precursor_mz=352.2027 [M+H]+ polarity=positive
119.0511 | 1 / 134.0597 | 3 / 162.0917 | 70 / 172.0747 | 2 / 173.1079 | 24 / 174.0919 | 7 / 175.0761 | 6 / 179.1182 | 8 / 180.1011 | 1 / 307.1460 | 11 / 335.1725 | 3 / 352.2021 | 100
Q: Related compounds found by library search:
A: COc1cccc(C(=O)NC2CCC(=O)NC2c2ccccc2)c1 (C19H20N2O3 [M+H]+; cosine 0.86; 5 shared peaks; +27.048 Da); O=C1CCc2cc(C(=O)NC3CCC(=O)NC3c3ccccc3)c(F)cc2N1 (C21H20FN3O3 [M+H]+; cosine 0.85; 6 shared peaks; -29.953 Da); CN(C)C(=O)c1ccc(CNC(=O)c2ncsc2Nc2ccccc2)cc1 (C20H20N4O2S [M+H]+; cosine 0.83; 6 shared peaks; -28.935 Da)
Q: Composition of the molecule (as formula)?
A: C21H25N3O2
Q: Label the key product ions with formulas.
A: 307.1460 C19H19N2O2+, 173.1079 C11H13N2+, 162.0917 C10H12NO+
Q: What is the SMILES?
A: CN(C)Cc1ccc(C(=O)NC2CCC(=O)NC2c2ccccc2)cc1
Q: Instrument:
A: Bruker timsTOF Pro 2
Q: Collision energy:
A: 20 eV
Q: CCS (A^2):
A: 188.2
